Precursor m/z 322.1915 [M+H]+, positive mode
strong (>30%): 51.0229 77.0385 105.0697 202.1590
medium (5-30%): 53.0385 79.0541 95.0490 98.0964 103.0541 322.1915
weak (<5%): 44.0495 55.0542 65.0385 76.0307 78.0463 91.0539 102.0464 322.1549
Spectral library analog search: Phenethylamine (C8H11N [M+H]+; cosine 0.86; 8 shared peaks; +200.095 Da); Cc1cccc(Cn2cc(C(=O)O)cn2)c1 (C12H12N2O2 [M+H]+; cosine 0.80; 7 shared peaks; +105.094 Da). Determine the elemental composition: C20H23N3O. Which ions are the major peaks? 202.1590 C14H20N+; 105.0697 C8H9+; 51.0229 C4H3+. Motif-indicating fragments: 77.0385 = phenyl. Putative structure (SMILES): Cc1ccccc1CN1CCCC(COc2cc(C#N)ccn2)C1. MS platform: Orbitrap ID-X, MSn scans merged into one pseudo-MS2. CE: merged NCE 15/20/30/40/60.
